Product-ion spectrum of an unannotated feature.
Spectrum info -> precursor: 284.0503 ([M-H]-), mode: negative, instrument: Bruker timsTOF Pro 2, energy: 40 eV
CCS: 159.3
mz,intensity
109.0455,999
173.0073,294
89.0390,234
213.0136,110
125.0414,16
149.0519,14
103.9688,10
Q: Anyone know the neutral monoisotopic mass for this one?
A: 285.0583
Q: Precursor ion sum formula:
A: C11H11FN3O3S-
Q: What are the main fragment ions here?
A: 173.0073 C7H6FO2S-; 109.0455 C7H6F-; 89.0390 C7H5-
Q: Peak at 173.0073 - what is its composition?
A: C7H6FO2S-
Q: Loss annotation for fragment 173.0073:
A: C4H5N3O
Q: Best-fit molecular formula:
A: C11H12FN3O3S
Q: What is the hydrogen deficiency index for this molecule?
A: 7
Q: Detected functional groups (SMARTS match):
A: sulfonamide, benzene ring, aryl fluoride
Q: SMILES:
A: n1oc(CC)nc1NS(=O)(=O)c1cccc(F)c1C
